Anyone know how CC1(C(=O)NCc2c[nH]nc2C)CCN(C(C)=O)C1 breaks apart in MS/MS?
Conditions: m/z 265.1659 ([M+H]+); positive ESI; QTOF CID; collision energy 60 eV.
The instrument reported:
above 30% of base peak: 84.081 [C5H10N+], 95.061 [C5H7N2+]
5-30%: 66.034 [C4H4N+], 68.050 [C4H6N+]
below 5%: 82.066 [C5H8N+], 83.061 [C4H7N2+]
